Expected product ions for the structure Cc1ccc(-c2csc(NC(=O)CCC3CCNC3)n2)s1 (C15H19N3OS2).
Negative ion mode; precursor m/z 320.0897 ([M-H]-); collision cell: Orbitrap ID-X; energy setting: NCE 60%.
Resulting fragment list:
TALL (>30%) at m/z 166.098.
MEDIUM (5-30%) at m/z 41.014 57.975 70.983 193.997 195.005.
SHORT (<5%) at m/z 71.991 161.017.
